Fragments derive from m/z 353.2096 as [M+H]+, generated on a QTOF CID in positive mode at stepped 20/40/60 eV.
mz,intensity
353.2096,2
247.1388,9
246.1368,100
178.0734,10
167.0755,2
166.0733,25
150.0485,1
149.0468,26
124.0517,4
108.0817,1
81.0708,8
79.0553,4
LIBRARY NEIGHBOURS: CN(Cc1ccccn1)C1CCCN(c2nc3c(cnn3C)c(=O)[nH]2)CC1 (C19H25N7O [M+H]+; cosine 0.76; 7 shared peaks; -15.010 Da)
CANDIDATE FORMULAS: C19H24N6O (+3.3 ppm), C23H28O3 (-4.3 ppm), C18H34ClFOS (+5.8 ppm), C16H34ClN2O2P (-6.6 ppm); 35 CHNOPSFCl formulas within 10 ppm
FORMULA: C19H24N6O
GROUPS: aniline nitrogen, benzene ring, pyrazole, pyrimidine
SMILES: Cc1ccccc1NC1(CNc2nc3c(cnn3C)c(=O)[nH]2)CCCC1
NAME: 1-methyl-6-[({1-[(2-methylphenyl)amino]cyclopentyl}methyl)amino]-1H,4H,5H-pyrazolo[3,4-d]pyrimidin-4-one
